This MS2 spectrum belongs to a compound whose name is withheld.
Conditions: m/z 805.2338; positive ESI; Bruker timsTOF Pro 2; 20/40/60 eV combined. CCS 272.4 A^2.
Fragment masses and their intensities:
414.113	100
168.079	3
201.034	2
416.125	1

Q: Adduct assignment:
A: [2M+Na]+
Q: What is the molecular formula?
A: C20H19F2NO5
Q: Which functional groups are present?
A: carboxylic acid, amide, methoxy, benzene ring, pyrrolidine
Q: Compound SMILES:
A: COc1cc(C(=O)N2C(C(=O)O)CCC2c2ccccc2)ccc1OC(F)F
